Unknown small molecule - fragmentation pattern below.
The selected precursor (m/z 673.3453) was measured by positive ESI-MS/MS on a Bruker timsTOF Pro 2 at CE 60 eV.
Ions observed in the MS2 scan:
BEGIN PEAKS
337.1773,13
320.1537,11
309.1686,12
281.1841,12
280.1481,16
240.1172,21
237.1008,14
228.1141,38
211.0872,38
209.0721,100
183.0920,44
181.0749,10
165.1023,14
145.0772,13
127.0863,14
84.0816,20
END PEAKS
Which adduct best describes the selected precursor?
[2M+H]+
Which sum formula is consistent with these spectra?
C18H20N6O
Annotation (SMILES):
Cc1c(C(=O)N2CCC(CN)C2)nnn1-c1cccc2ncccc12
What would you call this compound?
1-{1-[5-methyl-1-(quinolin-5-yl)-1H-1,2,3-triazole-4-carbonyl]pyrrolidin-3-yl}methanamine
